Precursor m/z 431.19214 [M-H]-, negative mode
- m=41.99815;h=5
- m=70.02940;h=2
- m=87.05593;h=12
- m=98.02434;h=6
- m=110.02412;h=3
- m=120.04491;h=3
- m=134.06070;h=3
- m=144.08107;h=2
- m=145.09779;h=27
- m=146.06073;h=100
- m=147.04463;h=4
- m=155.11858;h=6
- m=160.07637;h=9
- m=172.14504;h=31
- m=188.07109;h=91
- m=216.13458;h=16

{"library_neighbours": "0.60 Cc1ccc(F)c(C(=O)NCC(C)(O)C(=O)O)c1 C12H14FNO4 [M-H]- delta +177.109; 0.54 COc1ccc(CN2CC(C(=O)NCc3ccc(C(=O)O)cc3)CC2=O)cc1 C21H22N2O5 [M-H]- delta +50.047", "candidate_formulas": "C21H28N4O6 (-3.4 ppm), C17H38ClN2O4PS (+3.6 ppm), C13H28F3N8O3P (+4.6 ppm); 69 CHNOPSFCl formulas within 5 ppm", "formula": "C21H28N4O6", "smiles": "Cc1c(CC(=O)NCCCCC(NC(=O)C(C)N)C(=O)O)c(=O)oc2cc(N)ccc12", "name": "D-Ala-Lys-AMCA", "instrument": "Orbitrap ID-X", "collision_energy": "NCE 60%"}
